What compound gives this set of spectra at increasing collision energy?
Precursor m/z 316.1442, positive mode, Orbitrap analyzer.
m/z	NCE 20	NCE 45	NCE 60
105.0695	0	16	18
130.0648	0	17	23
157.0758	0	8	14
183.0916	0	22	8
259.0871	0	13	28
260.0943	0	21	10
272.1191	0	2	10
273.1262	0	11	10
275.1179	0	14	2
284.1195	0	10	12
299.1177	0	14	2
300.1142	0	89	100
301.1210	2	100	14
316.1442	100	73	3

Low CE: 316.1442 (C20H18N3O+) most intense. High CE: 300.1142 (C19H14N3O+) most intense.
How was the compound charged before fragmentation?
[M+H]+
Q: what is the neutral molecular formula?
C20H17N3O
Identity:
7-(2-methoxyphenyl)-2-methyl-3-phenylpyrazolo[1,5-a]pyrimidine
Candidate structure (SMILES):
COc1ccccc1-c1ccnc2c(-c3ccccc3)c(C)nn12
